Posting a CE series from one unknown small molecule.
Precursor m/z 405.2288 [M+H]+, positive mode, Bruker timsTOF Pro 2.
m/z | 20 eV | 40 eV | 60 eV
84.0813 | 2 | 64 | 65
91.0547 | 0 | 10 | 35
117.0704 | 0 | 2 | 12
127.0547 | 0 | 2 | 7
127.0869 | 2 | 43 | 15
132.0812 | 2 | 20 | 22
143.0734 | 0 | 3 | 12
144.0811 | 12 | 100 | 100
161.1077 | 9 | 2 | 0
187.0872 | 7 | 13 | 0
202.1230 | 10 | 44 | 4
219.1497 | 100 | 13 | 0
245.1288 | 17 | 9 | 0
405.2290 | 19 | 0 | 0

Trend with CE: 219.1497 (C13H19N2O+) dominant early, 144.0811 (C10H10N+) dominant late.
{"fragments": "245.1288 C14H17N2O2+; 219.1497 C13H19N2O+; 202.1230 C13H16NO+; 187.0872 C11H11N2O+; 144.0811 C10H10N+; 143.0734 C10H9N+; 132.0812 C9H10N+; 127.0869 C6H11N2O+", "formula": "C24H28N4O2", "smiles": "O=C(NCCc1cc2ccccc2[nH]1)NC1CCCN(C(=O)Cc2ccccc2)C1"}
